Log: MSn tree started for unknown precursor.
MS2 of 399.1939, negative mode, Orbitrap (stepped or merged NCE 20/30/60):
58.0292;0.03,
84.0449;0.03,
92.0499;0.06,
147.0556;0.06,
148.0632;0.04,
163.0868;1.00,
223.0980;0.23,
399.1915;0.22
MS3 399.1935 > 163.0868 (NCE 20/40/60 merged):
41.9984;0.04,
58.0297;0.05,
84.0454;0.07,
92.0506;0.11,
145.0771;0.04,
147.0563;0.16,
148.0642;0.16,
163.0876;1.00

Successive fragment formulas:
C23H23N6O- -(C14H12N4)-> C9H11N2O-
By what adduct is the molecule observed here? [M-H]-
Candidate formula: C23H24N6O
SMILES: c1cccnc1C(C)NC(=O)CCNc1c(-c2ccc(C)cc2)nc2cnccn12
